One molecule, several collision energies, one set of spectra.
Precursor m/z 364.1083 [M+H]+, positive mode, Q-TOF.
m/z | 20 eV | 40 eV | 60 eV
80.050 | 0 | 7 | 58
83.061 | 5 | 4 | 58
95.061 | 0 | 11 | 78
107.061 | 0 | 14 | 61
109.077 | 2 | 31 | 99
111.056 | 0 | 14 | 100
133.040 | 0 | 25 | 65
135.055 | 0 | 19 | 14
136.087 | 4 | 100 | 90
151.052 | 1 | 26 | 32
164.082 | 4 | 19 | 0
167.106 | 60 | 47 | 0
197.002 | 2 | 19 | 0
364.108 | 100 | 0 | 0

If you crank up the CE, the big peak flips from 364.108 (C15H18N5O4S+) to 111.056 (C5H7N2O+).
1. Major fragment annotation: 197.002 C7H5N2O3S+, 164.082 C8H10N3O+, 136.087 C7H10N3+, 135.055 C7H7N2O+, 133.040 C7H5N2O+, 111.056 C5H7N2O+, 109.077 C6H9N2+, 107.061 C6H7N2+
2. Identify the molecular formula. C15H17N5O4S
3. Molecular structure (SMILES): Cc1noc2ncc(S(=O)(=O)N3CCOC(c4cnn(C)c4)C3)cc12
4. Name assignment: 2-(1-methyl-1H-pyrazol-4-yl)-4-({3-methyl-[1,2]oxazolo[5,4-b]pyridin-5-yl}sulfonyl)morpholine
